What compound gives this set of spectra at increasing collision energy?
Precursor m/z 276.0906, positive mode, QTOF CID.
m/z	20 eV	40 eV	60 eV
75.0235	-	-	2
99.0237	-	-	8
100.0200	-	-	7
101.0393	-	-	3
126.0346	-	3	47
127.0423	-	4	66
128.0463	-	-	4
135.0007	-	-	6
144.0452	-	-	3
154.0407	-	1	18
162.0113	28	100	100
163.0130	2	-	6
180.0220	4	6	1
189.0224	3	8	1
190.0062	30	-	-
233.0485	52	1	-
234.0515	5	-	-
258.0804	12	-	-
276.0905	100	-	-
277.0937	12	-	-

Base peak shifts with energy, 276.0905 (C14H15ClN3O+) first, then 162.0113 (C9H5ClN+) at the top of the ramp.
ADDUCT	[M+H]+
FRAGMENTS	258.0804 C14H13ClN3+; 233.0485 C12H10ClN2O+; 190.0062 C10H5ClNO+; 162.0113 C9H5ClN+; 127.0423 C9H5N+; 126.0346 C9H4N+
FORMULA	C14H14ClN3O
SMILES	O=C(c1nc2ccccc2cc1Cl)N1CCNCC1
